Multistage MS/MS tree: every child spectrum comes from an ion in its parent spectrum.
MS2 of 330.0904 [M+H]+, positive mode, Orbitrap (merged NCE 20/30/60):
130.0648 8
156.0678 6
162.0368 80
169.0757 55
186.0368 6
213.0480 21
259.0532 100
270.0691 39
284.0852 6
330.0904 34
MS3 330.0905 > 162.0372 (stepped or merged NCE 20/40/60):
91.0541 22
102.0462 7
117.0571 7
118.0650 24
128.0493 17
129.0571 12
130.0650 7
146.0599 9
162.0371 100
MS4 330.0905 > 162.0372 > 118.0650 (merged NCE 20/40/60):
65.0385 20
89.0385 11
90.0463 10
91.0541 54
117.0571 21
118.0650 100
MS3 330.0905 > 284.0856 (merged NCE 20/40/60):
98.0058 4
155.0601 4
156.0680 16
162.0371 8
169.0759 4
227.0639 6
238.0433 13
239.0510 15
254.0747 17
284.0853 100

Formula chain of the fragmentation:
C16H16N3O3S+ -(CH2O2)-> C15H14N3OS+
{"formula": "C16H15N3O3S", "smiles": "COC(=O)CNC(=O)c1csc(-c2cc3ccccc3n2C)n1"}
